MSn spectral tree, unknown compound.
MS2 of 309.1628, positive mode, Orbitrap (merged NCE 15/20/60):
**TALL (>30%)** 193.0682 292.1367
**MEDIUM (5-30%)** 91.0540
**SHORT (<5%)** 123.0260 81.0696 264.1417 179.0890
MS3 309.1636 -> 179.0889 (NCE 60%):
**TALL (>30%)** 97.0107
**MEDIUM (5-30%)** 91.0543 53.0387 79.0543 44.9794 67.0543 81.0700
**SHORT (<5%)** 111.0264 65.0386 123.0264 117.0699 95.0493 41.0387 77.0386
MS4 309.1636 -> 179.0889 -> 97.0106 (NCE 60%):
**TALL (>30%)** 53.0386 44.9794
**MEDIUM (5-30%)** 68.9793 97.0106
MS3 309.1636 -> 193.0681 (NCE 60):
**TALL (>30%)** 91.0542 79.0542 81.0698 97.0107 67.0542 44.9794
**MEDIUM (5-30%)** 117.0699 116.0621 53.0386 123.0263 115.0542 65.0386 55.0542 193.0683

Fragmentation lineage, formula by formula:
C16H25N2O2S+ -(C5H12N2O)-> C11H13OS+
Q: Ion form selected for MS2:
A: [M+H]+
Q: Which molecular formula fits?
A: C16H24N2O2S
Q: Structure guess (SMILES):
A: c1c(C(=O)N(CC(N)=O)C(C)C)csc1C1CCCCC1
